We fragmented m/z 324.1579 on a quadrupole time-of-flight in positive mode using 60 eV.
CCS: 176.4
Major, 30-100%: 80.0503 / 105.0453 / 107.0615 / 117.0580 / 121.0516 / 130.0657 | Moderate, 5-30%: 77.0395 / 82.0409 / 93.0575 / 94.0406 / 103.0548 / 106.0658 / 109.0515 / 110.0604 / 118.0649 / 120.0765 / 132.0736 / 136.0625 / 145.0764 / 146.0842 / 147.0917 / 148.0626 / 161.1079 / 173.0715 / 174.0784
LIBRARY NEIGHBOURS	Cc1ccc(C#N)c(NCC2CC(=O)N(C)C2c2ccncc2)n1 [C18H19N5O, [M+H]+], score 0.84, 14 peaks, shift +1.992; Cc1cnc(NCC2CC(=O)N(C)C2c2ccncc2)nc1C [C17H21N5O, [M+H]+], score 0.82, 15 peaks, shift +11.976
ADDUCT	[M+H]+
FORMULA	C16H17N7O
GROUPS	lactam, pyridine
SMILES	C(Nc1nccn2cnnc12)C1CC(=O)N(C)C1c1ccncc1
